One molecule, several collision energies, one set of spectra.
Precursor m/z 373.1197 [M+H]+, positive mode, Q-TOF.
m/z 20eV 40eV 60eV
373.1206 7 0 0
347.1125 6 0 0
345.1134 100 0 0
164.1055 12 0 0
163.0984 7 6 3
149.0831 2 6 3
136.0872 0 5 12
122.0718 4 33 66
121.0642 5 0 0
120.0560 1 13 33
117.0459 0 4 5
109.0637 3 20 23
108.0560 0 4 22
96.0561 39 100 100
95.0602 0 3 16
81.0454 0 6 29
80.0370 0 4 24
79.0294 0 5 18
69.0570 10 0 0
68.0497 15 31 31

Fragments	136.0872 C7H10N3+, 122.0718 C6H8N3+, 120.0560 C6H6N3+, 108.0560 C5H6N3+, 96.0561 C4H6N3+, 81.0454 C4H5N2+, 80.0370 C4H4N2+, 79.0294 C4H3N2+
Formula	C15H16N8O2S
Smiles	O=S(=O)(c1cccc(-n2cnnn2)c1)N1CCN(c2cnccn2)CC1
